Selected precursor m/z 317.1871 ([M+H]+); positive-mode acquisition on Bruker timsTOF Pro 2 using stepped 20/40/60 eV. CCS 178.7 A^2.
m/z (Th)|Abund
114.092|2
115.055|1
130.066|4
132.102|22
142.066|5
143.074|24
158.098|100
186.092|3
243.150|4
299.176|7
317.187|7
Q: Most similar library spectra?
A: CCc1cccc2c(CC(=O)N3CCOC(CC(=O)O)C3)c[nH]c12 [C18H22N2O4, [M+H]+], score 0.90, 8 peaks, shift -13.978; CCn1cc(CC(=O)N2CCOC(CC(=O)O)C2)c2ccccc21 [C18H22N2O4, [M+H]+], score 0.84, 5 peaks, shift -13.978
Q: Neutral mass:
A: 316.1787
Q: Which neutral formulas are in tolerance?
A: C15H25FN2O4 (0.0 ppm), C13H27F3N2OS (+0.6 ppm), C18H24N2O3 (+3.6 ppm); 25 CHNOPSFCl formulas within 10 ppm
Q: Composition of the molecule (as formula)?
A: C18H24N2O3
Q: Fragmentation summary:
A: 158.098 C11H12N+, 143.074 C10H9N+, 132.102 C6H14NO2+
Q: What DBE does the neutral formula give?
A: 8
Q: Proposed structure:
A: CCc1cccc2c(CC(=O)N(CC)CC(C)C(=O)O)c[nH]c12
